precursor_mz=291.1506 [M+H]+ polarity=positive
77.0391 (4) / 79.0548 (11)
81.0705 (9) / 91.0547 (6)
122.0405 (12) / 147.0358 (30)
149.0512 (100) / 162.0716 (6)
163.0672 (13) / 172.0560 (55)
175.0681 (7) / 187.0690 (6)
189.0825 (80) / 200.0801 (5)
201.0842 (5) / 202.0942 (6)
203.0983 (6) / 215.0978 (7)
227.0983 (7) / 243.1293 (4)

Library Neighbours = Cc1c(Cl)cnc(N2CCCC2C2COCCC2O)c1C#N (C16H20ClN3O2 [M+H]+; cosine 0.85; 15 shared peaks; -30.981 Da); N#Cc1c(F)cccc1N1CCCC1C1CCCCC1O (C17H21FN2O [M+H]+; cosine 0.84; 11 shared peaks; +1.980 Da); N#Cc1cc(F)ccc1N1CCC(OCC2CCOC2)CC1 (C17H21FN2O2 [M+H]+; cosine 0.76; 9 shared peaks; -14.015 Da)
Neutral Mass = 290.1431
Formula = C16H19FN2O2
Fragments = 189.0825 C11H10FN2+; 172.0560 C11H7FN+; 163.0672 C9H8FN2+; 149.0512 C8H6FN2+; 147.0358 C8H4FN2+; 122.0405 C7H5FN+; 81.0705 C6H9+; 79.0548 C6H7+
Smiles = N#Cc1c(F)cccc1N1CCCC1C1COCCC1O
Instrument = Bruker timsTOF Pro 2
Collision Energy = 40 eV
Ccs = 163.2
